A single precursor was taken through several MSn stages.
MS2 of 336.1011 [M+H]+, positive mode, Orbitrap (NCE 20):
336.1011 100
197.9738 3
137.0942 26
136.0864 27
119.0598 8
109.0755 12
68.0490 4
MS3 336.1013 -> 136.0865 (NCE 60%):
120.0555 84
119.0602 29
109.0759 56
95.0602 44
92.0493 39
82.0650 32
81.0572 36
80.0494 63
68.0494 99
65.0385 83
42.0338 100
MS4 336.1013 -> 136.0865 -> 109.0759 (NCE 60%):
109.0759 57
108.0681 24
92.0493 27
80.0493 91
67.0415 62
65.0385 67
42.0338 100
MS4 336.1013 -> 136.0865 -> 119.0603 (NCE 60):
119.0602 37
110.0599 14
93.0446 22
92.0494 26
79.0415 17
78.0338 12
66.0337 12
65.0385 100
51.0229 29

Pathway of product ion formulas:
C15H18N3O4S+ -(C8H8O4S)-> C7H10N3+ -(CHN)-> C6H9N2+
C15H18N3O4S+ -(C8H8O4S)-> C7H10N3+ -(H3N)-> C7H7N2+
formula: C15H17N3O4S
smiles: Cn1cc(NS(=O)(=O)c2ccc(CC(=O)O)cc2)c(C2CC2)n1
